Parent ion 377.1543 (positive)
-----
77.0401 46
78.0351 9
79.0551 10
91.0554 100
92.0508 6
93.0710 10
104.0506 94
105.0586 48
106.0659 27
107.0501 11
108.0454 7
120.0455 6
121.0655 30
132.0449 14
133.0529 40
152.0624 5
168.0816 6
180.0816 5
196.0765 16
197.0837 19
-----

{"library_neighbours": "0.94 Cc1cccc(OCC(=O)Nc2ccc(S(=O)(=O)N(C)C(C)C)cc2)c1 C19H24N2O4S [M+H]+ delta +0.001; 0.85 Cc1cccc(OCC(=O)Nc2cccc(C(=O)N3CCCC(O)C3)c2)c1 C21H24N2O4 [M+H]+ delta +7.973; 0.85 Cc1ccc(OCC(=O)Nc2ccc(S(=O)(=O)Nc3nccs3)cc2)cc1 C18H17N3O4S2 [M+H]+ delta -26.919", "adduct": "[M+H]+", "formula": "C19H24N2O4S", "smiles": "Cc1ccccc1OCC(=O)Nc1ccc(S(=O)(=O)N(C)C(C)C)cc1", "instrument": "Bruker timsTOF Pro 2", "collision_energy": "60 eV", "ccs": "197.4"}
